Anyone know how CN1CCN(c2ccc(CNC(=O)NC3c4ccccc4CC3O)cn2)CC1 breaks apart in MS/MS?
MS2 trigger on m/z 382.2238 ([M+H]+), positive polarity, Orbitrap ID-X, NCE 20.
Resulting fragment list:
x:190.1340 i:1.00 ann:C11H16N3+, x:178.1341 i:0.56 ann:C10H16N3+, x:382.2241 i:0.11 ann:C21H28N5O2+, x:233.1401 i:0.09 ann:C12H17N4O+,
x:121.0761 i:0.02 ann:C7H9N2+, x:176.0822 i:0.02 ann:C9H10N3O+, x:250.1666 i:0.02 ann:C12H20N5O+
